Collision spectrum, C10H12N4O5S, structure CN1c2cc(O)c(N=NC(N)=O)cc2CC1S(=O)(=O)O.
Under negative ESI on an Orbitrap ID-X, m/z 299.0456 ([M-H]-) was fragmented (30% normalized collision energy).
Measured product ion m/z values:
tall (30-100%): 80.965,256.039. medium (5-30%): 146.060. short (0-5%): 174.066,282.018.
